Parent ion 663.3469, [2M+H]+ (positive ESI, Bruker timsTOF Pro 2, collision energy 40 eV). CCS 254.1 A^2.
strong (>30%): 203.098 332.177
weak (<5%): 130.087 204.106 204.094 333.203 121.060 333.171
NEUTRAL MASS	331.1696
FORMULA	C18H22FN3O2
FRAGMENTS	332.177 C18H23FN3O2+, 203.098 C12H12FN2+, 130.087 C6H12NO2+
RDBE	9
SMILES	c1(F)cc(C(C)NC(=O)C2CCOCC2)ccc1-n1cc(C)cn1
